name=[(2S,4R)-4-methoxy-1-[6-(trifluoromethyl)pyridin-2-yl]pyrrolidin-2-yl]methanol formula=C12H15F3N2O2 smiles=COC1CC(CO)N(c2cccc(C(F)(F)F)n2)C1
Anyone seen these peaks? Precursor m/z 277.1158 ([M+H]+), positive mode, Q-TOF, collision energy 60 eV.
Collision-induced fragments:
peaks <- data.frame(mz_array = c(118.053, 126.015, 127.025, 128.031, 130.063, 131.062, 142.051, 146.022, 157.076, 161.051, 187.053),
  intensity_array = c(17, 69, 17, 30, 21, 16, 25, 100, 18, 16, 56),
  assignment = c(NA, "C6H2F2N+", NA, "C6H4F2N+", NA, NA, "C9H6N2+", NA, "C10H9N2+", NA, NA))
Collision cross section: 153.1
